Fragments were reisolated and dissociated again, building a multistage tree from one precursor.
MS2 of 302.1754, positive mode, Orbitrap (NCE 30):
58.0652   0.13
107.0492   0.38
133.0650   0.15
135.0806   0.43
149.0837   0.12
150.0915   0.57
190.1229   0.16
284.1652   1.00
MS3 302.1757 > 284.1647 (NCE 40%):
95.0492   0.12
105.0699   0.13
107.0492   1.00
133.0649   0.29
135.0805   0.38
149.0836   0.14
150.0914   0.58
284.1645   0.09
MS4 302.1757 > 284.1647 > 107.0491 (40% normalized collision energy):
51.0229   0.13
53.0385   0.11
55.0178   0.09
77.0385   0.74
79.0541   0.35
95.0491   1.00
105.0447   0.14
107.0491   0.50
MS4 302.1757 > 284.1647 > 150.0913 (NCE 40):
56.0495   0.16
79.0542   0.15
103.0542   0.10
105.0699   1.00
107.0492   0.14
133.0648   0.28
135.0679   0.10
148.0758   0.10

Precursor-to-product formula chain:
C18H24NO3+ -(H2O)-> C18H22NO2+ -(C11H15NO)-> C7H7O+
C18H24NO3+ -(H2O)-> C18H22NO2+ -(C9H10O)-> C9H12NO+
What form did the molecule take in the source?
[M+H]+
Formula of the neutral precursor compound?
C18H23NO3
What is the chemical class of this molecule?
Benzenoids > Benzene and substituted derivatives > Phenylpropanes
Compound:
isoxsuprine
Output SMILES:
CC(COc1ccccc1)NC(C)C(O)c1ccc(O)cc1
